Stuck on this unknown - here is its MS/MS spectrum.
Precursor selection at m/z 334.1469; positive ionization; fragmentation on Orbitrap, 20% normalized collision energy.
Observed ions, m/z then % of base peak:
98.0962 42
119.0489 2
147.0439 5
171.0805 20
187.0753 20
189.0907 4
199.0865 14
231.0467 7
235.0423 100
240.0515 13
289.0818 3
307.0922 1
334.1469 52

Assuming [M+H]+, what neutral mass results? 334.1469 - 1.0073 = 333.1396 Da.
Note: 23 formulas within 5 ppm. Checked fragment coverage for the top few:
C8H21F2N7O3S +0.5 ppm, 78%
C18H23NO3S -0.7 ppm, 87%
C9H25FN5O3PS -1.1 ppm, 81%
C10H25ClFN5O2S -1.6 ppm, 79%
Fragment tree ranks C18H23NO3S first (-0.7 ppm, RDBE 8).
Can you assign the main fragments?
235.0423 C12H11O3S+, loss of C6H13N
231.0467 C13H11O2S+, loss of C5H13NO
171.0805 C12H11O+, loss of C6H13NO2S
98.0962 C6H12N+, loss of C12H12O3S
Substructures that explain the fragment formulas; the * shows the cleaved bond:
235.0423 *S(=O)(=O)c1ccc2cc(OCC)ccc2c1
171.0805 *c1ccc2cc(OCC)ccc2c1
98.0962 *N1CCCCCC1
Annotation: CCOc1ccc2cc(S(=O)(=O)N3CCCCCC3)ccc2c1, C18H23NO3S
